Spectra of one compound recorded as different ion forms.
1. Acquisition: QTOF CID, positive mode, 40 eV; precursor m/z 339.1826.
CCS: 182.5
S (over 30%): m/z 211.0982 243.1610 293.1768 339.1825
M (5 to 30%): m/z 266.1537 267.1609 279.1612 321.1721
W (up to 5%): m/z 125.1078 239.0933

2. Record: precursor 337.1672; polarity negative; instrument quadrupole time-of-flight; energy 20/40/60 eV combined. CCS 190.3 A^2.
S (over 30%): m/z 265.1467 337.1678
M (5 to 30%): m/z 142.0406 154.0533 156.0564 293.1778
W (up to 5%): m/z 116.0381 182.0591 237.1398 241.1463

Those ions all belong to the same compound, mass 338.1753 from 339.1826 as [M+H]+, 338.1745 from 337.1672 as [M-H]-.
1. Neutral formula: C19H22N4O2
2. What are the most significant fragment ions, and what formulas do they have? from the [M-H]- precursor, 293.1778 C18H21N4-, 265.1467 C16H17N4-, 241.1463 C14H17N4-
3. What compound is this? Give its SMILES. O=C(O)CCCc1nc2ccccc2c2nc(C3CCCCC3)nn12
4. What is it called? 4-{2-cyclohexyl-[1,2,4]triazolo[1,5-c]quinazolin-5-yl}butanoic acid
